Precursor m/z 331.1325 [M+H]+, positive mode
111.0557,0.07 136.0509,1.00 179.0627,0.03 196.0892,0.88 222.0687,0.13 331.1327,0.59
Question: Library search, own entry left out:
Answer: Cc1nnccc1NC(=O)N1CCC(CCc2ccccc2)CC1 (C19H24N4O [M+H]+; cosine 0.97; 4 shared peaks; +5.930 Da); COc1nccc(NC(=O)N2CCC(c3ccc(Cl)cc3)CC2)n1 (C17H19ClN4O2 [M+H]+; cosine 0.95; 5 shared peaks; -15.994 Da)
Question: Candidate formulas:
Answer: C12H16F2N6O3 (+0.1 ppm), C17H19ClN4O (+1.5 ppm), C12H19ClF4N4 (+5.4 ppm), C13H25Cl2FN2O2 (-7.5 ppm), C23H16F2 (+9.7 ppm); 64 CHNOPSFCl formulas within 10 ppm
Question: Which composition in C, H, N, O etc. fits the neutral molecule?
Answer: C17H19ClN4O
Question: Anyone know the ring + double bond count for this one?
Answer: 10
Question: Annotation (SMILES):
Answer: O=C(Nc1ccnnc1C)N1CCC(c2cccc(Cl)c2)CC1
Question: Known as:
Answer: 4-(3-chlorophenyl)-N-(3-methylpyridazin-4-yl)piperidine-1-carboxamide
Question: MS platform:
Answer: Bruker timsTOF Pro 2
Question: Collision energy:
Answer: 20 eV
Question: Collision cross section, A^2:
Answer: 186.3
